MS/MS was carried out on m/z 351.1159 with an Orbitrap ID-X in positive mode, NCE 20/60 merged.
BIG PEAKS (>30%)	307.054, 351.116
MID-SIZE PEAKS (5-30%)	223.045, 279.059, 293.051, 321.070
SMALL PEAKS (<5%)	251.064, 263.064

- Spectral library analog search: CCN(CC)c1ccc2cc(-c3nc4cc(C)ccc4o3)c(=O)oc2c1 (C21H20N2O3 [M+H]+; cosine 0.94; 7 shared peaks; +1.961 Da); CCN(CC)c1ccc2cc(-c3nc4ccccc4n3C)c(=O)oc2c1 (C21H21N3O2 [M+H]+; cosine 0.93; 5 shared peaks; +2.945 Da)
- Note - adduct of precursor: [M+H]+
- Give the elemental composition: C20H18N2O2S
- State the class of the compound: Phenylpropanoids and polyketides > Coumarins and derivatives
- Biosynthetic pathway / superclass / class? Shikimates and Phenylpropanoids > Coumarins
- Which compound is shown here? Coumarin 6
- Structure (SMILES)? CCN(CC)c1ccc2cc(-c3nc4ccccc4s3)c(=O)oc2c1
